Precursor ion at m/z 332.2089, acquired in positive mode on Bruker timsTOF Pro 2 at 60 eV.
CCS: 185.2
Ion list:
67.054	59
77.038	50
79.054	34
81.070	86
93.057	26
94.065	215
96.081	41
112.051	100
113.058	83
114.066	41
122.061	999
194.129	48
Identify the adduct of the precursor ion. [M+H]+. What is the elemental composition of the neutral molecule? C17H25N5O2. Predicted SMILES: Cc1ccc(C(=O)NC2CCCCC2Cc2n[nH]c(=O)n2C)n1C.
